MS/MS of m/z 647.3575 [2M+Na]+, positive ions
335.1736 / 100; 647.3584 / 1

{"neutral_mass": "312.1838", "formula": "C19H24N2O2", "fragments": "335.1736 C19H24N2NaO2+", "instrument": "Bruker timsTOF Pro 2", "collision_energy": "20 eV", "ccs": "249.3"}
